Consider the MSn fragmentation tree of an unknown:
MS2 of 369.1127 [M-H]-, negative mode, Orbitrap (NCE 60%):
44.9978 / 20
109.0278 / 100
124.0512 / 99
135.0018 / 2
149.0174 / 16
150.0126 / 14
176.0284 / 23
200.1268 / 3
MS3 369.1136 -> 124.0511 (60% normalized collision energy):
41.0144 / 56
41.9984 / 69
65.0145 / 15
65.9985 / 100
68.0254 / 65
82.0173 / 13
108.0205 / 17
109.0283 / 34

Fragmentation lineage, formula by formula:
C17H17N6O2S- -(C12H11N3OS)-> C5H6N3O-
FORMULA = C17H18N6O2S
SMILES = c1(OC)cc(NC(=O)C2CCCN(c3ncnc4sccc34)C2)ncn1
NAME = N-(6-methoxypyrimidin-4-yl)-1-{thieno[2,3-d]pyrimidin-4-yl}piperidine-3-carboxamide
